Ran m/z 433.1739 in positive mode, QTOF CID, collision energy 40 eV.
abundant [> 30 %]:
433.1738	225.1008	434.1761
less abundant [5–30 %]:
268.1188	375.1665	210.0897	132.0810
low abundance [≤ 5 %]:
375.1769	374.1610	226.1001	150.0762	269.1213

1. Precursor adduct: [M+Na]+
2. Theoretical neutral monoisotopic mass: 410.1842
3. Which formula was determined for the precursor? C23H26N2NaO5+
4. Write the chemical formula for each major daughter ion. 375.1665 C21H24N2NaO3+; 374.1610 C21H23N2NaO3+; 225.1008 C12H14N2NaO+; 210.0897 C12H13NNaO+; 132.0810 C9H10N+
5. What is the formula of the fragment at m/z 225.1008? C12H14N2NaO+
6. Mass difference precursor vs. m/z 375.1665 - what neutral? C2H2O2
7. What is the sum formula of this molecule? C23H26N2O5
8. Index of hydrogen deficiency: 12
9. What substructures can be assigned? carboxylic acid, amide, benzene ring
10. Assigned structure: CC(=O)N1CCc2ccccc2C1CC(=O)NCCc1ccc(OCC(=O)O)cc1
